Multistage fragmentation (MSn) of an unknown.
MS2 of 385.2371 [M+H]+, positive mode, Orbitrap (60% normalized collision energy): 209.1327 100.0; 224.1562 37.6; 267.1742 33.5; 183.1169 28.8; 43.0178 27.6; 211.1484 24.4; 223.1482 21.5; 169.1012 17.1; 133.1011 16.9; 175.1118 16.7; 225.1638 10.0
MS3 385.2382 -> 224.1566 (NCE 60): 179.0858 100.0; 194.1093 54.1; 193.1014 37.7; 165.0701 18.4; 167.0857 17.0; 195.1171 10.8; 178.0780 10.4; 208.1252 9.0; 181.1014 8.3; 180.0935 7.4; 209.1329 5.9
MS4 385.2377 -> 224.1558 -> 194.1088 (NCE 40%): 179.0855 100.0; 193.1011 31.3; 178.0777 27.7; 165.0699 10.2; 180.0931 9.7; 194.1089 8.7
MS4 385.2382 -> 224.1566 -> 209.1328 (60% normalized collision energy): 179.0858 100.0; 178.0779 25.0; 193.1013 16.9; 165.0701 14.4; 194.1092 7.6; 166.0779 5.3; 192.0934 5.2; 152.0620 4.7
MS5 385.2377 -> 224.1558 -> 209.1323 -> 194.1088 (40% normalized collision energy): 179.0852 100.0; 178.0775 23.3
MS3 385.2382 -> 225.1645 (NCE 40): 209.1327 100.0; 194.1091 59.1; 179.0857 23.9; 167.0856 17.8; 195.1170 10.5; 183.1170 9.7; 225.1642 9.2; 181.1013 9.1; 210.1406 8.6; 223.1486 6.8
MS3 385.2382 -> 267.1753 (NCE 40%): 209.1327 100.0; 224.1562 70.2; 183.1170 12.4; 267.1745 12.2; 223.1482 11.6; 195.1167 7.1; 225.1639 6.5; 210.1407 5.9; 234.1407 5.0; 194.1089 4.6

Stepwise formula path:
C24H33O4+ -(C7H13O4)-> C17H20+ -(C2H6)-> C15H14+
C24H33O4+ -(C7H13O4)-> C17H20+ -(CH3)-> C16H17+ -(CH3)-> C15H14+
C24H33O4+ -(C7H12O4)-> C17H21+
C24H33O4+ -(C5H10O3)-> C19H23O+
Candidate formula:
C24H32O4
Can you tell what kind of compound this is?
Lipids and lipid-like molecules > Steroids and steroid derivatives > Pregnane steroids
Q: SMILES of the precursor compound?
CC(=O)C1(OC(C)=O)CCC2C3C=C(C)C4=CC(=O)CCC4(C)C3CCC21C
Proper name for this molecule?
Megestrol acetate
